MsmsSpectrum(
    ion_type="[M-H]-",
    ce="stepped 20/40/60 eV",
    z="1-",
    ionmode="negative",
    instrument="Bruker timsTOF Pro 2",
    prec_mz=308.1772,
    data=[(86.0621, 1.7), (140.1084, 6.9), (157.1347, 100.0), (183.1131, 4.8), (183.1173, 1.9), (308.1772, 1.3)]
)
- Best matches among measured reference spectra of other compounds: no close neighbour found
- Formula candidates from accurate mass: C16H24FN3O2 (-2.5 ppm), C9H24FN9S (-4.7 ppm), C16H27N3OS (-9.7 ppm); 16 CHNOPSFCl formulas within 10 ppm
- Molecular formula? C16H24FN3O2
- Label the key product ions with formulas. 183.1131 C9H15N2O2-, 157.1347 C8H17N2O-, 140.1084 C8H14NO-
- Which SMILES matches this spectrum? CCCNC(=O)C(CCC)NC(=O)NCc1ccc(F)cc1
